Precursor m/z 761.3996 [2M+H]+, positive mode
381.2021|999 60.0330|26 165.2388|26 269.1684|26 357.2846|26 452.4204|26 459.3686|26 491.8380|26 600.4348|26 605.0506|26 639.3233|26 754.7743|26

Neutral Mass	380.1947
Formula	C19H28N2O6
Fragments	381.2021 C19H29N2O6+
Smiles	COc1cc(C(=O)N2CCOC(CN(C)CC(=O)O)C2)ccc1OC(C)C
Instrument	Bruker timsTOF Pro 2
Collision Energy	40 eV
Ccs	283.0
